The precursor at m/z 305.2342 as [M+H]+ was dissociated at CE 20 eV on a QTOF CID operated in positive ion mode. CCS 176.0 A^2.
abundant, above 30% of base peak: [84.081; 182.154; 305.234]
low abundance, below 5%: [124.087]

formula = C17H28N4O
fragments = 182.154 C11H20NO+, 124.087 C6H10N3+, 84.081 C5H10N+
smiles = Cc1nnc(CN2CCCC2C2CCCCC2O)n1C1CC1
